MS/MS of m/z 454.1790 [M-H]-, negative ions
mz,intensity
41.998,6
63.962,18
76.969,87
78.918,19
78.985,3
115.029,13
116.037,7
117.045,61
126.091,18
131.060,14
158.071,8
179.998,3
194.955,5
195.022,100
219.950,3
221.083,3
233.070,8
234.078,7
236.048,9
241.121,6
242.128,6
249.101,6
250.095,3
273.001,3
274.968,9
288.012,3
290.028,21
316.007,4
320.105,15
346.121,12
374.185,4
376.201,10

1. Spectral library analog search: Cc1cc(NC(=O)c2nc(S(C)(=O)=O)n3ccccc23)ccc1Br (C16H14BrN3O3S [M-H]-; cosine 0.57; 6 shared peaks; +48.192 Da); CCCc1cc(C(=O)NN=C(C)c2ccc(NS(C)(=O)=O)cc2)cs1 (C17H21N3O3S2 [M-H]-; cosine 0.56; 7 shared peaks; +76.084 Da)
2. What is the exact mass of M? 455.1879
3. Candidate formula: C24H29N3O4S
4. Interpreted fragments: 195.022 C8H7N2O2S-, 126.091 C7H12NO-, 117.045 C7H5N2-, 76.969 CHO2S-, 63.962 O2S-
5. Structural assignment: COc1ccc(C2CC(c3cccc(NS(C)(=O)=O)c3)=NN2C(=O)C2CCCCC2)cc1
6. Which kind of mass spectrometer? Orbitrap ID-X
7. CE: NCE 60
